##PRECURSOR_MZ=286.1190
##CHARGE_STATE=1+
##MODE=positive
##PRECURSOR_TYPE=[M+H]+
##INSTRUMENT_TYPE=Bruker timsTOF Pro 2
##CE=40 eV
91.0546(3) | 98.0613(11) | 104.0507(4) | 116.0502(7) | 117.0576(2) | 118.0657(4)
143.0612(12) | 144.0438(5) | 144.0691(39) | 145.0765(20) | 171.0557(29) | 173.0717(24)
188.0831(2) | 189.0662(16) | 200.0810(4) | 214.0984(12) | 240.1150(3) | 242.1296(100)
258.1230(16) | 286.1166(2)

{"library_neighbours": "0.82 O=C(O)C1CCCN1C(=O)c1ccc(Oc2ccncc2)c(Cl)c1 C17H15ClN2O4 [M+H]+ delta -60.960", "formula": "C15H15N3O3", "fragments": "258.1230 C14H16N3O2+; 242.1296 C14H16N3O+; 214.0984 C12H12N3O+; 173.0717 C10H9N2O+; 171.0557 C10H7N2O+; 145.0765 C9H9N2+; 144.0691 C9H8N2+; 143.0612 C9H7N2+", "smiles": "O=C(O)C1CCCN1C(=O)c1ccc(-n2ccnc2)cc1"}
